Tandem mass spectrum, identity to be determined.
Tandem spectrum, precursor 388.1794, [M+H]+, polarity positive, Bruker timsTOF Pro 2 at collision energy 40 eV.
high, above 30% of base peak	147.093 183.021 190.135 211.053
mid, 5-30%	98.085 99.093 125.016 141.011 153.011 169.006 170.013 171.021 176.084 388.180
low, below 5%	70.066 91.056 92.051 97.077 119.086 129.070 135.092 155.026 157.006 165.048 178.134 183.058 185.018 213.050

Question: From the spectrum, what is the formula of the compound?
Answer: C21H26ClN3O2
Question: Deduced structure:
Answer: C(c1ccncc1)N1CCN(CCc2cc(Cl)c3c(c2)OCCCO3)CC1
Question: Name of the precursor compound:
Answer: 1-[2-(9-chloro-3,4-dihydro-2H-1,5-benzodioxepin-7-yl)ethyl]-4-[(pyridin-4-yl)methyl]piperazine
